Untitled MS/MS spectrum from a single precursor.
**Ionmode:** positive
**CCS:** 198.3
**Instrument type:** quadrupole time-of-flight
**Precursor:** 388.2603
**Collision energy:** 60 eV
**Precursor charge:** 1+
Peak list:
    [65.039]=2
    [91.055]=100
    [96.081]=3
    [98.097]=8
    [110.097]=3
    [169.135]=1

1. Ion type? [M+H]+
2. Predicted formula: C22H33N3O3
3. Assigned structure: CC(=O)NCC1CCN(CC2CCN(C(=O)OCc3ccccc3)CC2)CC1
